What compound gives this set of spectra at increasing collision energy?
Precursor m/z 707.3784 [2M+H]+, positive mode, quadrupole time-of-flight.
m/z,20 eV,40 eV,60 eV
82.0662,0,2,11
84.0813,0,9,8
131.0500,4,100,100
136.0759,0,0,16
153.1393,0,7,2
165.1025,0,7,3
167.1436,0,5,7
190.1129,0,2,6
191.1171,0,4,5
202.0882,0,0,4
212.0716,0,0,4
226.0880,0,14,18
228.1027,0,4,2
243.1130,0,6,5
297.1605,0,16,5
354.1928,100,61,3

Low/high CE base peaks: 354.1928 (C19H24N5O2+) / 131.0500 (C9H7O+).
fragments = 354.1928 C19H24N5O2+; 131.0500 C9H7O+; 82.0662 C5H8N+
formula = C19H23N5O2
smiles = Cc1c(C(=O)N(C)Cc2cc3ccccc3o2)nnn1C1CCNCC1
name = N-[(1-benzofuran-2-yl)methyl]-N,5-dimethyl-1-(piperidin-4-yl)-1H-1,2,3-triazole-4-carboxamide
